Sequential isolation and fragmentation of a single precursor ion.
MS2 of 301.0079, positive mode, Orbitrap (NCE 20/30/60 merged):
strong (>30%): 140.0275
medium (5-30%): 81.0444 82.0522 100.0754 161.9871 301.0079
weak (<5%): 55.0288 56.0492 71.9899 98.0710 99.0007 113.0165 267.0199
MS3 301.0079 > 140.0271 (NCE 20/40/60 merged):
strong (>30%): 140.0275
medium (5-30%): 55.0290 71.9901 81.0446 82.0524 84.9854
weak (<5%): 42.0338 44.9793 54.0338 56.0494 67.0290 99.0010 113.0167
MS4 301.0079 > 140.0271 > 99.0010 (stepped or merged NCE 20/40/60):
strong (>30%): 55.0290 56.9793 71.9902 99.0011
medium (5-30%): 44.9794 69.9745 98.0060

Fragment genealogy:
C11H11Cl2N4S+ -(C6H5Cl2N)-> C5H6N3S+ -(C2H3N)-> C3H3N2S+
ADDUCT: [M+H]+
FORMULA: C11H10Cl2N4S
SMILES: Cc1cc2n(n1)SC(Nc1cc(Cl)ccc1Cl)N2
